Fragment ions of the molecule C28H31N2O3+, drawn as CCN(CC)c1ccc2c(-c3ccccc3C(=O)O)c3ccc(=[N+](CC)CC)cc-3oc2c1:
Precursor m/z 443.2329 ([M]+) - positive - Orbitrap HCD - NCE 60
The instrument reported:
355.106:4 371.145:3 385.166:6 399.171:100 413.186:8 443.233:28
